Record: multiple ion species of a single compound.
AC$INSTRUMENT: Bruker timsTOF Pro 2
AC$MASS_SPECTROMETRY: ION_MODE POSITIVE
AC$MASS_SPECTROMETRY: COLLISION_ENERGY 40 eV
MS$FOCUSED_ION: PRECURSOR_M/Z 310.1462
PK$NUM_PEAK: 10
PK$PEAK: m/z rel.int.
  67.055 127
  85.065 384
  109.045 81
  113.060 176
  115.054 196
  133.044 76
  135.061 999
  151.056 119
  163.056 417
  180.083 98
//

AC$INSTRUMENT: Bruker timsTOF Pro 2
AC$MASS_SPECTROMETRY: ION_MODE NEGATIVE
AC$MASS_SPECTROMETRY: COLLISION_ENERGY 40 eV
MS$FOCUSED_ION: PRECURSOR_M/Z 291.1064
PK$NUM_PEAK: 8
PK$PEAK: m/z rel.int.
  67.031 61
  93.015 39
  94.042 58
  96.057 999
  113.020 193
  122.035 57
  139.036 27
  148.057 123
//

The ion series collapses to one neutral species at 292.1124 from 310.1462 as [M+NH4]+; 292.1137 from 291.1064 as [M-H]-.
Formula	C14H14F2N4O
Fragments	from the [M-H]- precursor, 148.057 C9H7FN-; 122.035 C5H4N3O-; 113.020 C6H3F2-; 96.057 C4H6N3-
Smiles	O=C(NCc1cc[nH]n1)N1CCc2c(F)ccc(F)c2C1
